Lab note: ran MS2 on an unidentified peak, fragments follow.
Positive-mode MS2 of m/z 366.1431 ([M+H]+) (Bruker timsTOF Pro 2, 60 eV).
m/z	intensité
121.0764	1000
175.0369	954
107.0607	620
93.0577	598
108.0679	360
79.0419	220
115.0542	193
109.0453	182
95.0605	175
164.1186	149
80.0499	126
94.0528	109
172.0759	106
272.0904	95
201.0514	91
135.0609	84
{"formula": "C18H18F3N3O2", "smiles": "O=C(Cc1ccc(OC(F)(F)F)cc1)N1CCN(c2ccncc2)CC1"}
